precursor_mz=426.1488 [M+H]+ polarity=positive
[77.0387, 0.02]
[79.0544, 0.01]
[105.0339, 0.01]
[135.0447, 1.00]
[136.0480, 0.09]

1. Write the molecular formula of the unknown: C22H23N3O4S
2. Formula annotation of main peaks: 135.0447 C8H7O2+
3. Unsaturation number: 13
4. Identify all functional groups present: amide, benzene ring, thiophene, pyrimidine
5. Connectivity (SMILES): O=C(Cn1cnc2sccc2c1=O)N(Cc1ccc2c(c1)OCO2)C1CCCCC1
6. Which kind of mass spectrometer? Bruker timsTOF Pro 2
7. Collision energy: 40 eV
8. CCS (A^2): 205.6
